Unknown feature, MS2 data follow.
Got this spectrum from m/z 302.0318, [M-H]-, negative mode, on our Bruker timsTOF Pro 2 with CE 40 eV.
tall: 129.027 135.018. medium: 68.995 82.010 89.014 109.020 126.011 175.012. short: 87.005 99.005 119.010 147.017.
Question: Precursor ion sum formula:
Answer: C12H8ClF3N3O-
Question: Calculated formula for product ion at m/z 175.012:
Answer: C6H2F3N2O-
Question: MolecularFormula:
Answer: C12H9ClF3N3O
Question: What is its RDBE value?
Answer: 8
Question: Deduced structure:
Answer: FC(F)(F)c1ccn(CC(=O)Nc2cccc(Cl)c2)n1
